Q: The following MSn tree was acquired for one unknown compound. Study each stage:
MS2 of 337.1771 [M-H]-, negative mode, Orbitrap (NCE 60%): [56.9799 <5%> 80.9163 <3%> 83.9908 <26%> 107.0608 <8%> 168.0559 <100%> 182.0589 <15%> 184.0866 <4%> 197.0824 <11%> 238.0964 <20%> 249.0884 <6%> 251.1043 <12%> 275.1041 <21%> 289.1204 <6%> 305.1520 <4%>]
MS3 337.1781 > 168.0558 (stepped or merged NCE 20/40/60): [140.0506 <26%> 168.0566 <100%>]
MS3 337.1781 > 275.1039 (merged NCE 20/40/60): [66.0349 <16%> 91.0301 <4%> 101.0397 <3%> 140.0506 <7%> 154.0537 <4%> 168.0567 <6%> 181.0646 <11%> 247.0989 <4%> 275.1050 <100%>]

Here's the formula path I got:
C18H21N6O- -(C3H10O)-> C15H11N6-
- Best-fit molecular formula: C18H22N6O
- Structure, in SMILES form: COC1CCN(c2nnc(-c3cc(-c4ccccc4)n[nH]3)n2C)CC1
